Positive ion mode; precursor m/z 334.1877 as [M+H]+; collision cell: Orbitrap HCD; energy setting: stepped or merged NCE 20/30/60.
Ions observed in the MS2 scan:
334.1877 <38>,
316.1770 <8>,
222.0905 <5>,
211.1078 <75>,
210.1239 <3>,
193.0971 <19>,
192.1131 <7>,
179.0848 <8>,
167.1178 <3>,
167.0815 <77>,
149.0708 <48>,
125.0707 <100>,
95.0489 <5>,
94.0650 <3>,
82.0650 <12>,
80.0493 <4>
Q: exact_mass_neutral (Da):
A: 333.1801
Q: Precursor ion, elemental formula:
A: C16H24N5O3+
Q: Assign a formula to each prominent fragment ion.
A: 193.0971 C10H13N2O2+, 167.0815 C8H11N2O2+, 149.0708 C8H9N2O+, 125.0707 C6H9N2O+, 82.0650 C5H8N+
Q: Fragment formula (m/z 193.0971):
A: C10H13N2O2+
Q: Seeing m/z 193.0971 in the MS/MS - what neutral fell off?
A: C6H11N3O
Q: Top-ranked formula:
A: C16H23N5O3
Q: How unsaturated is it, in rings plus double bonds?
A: 8
Q: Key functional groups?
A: amide, lactam, pyrazole
Q: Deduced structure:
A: C(CNC(=O)c1nn(C)c2c1CC(C)OC2C)C1C(=O)NN=C1C
